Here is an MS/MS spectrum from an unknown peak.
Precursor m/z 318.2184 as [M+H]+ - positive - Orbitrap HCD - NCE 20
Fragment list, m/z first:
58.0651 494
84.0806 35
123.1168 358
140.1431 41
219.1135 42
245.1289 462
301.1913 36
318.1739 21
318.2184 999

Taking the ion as [M+H]+, the neutral mass is 318.2184 - 1.0073 = 317.2111 Da.
formula_candidates=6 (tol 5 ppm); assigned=C18H27N3O2; error=+2.5 ppm; rdbe=7
Formulas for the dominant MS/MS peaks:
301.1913 C18H25N2O2+, loss of ammonia (H3N)
245.1289 C14H17N2O2+, loss of C4H11N
219.1135 C12H15N2O2+, loss of C6H13N
140.1431 C9H18N+, loss of C9H10N2O2
123.1168 C9H15+, loss of C9H13N3O2
84.0806 C5H10N+, loss of C13H18N2O2; tetrahydropyridinium (piperidine type)
58.0651 C3H8N+, loss of C15H20N2O2
Rough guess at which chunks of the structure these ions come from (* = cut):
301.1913 *C(C)(C)CC(CC(*)(C)C)NC(=O)C(=O)Nc1ccc(C)cc1
219.1135 *CC(C*)NC(=O)C(=O)Nc1ccc(C)cc1
140.1431 *C1CC(C)(C)NC(C)(C)C1
Match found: C18H27N3O2 / Cc1ccc(NC(=O)C(=O)NC2CC(C)(C)NC(C)(C)C2)cc1
State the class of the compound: Organic acids and derivatives > Carboxylic acids and derivatives > Amino acids, peptides, and analogues
